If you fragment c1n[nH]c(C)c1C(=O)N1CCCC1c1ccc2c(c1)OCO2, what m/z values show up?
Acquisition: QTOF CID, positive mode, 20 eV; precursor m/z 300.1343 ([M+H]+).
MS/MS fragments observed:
tall (> 30 %)	109.040	192.102
medium (5–30 %)	175.076	178.098	300.135
short (≤ 5 %)	70.066	117.071
